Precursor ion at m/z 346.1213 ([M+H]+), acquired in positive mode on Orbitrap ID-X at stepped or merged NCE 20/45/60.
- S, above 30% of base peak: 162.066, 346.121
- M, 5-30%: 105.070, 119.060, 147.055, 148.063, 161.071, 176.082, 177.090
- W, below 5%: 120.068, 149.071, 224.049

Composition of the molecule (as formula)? C17H19N3O3S. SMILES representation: Cc1cccc(CS(=O)(=O)NCc2ccc(-c3ccnn3C)o2)c1.
